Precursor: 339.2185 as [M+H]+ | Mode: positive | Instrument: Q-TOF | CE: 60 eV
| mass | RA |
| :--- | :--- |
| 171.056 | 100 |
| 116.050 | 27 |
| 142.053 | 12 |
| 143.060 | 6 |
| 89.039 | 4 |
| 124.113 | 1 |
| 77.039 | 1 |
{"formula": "C20H26N4O", "smiles": "c1cn(-c2ccccc2)nc1C(=O)N1CCC(N2CCCCC2)CC1", "name": "1'-(1-phenyl-1H-pyrazole-3-carbonyl)-1,4'-bipiperidine"}
